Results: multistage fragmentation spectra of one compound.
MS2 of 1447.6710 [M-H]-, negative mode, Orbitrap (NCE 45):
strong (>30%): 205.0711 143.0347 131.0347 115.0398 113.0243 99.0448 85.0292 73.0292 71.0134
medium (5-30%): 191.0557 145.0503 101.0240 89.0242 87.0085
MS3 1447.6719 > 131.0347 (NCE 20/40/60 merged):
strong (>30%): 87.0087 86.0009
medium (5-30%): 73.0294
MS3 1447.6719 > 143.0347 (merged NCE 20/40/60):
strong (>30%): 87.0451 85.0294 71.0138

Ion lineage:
C69H107O32- -(C64H100O28)-> C5H7O4-
C69H107O32- -(C63H100O28)-> C6H7O4-
Formula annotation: C69H108O32. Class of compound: Terpene glycosides. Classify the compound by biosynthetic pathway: Terpenoids; Triterpenoids. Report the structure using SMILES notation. CC=C(C)C(=O)OC1C(OC(=O)C(C)=CC)C23C(O)CC4(C)C5(C)CCC6C(C)(C)C(OC7OC(C(=O)O)C(O)C(OC8OC(CO)C(O)C(O)C8OC8OC(C)C(O)C(O)C8OC8OCC(O)C(O)C8O)C7OC7OC(CO)C(O)C(O)C7O)CCC6(C)C5CCC4(OC2O)C3CC1(C)C.
